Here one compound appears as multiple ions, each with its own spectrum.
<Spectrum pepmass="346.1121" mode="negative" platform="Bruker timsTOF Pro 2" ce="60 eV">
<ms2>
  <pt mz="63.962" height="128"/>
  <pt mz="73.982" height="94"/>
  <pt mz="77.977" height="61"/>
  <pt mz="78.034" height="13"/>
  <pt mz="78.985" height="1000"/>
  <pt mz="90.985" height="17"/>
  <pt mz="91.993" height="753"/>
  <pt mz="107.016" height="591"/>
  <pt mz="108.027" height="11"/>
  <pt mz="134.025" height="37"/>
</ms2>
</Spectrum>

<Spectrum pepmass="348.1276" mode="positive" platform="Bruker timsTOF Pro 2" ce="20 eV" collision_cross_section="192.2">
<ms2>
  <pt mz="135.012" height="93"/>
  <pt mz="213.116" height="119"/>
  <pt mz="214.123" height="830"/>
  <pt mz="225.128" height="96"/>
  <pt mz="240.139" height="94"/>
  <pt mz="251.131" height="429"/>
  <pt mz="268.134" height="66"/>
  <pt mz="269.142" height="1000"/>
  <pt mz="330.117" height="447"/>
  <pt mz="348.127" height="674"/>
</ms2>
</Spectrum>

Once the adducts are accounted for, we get 347.1194 from 346.1121 as [M-H]-; 347.1203 from 348.1276 as [M+H]+.
Question: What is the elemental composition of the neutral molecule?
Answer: C18H21NO4S
Question: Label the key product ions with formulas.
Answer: from the [M+H]+ precursor, 330.117 C18H20NO3S+, 269.142 C17H19NO2+, 240.139 C16H18NO+, 214.123 C14H16NO+, 135.012 C4H7O3S+
Question: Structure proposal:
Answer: Cc1cc(C)cc(Oc2ccc(NC(=O)C(C)S(C)(=O)=O)cc2)c1
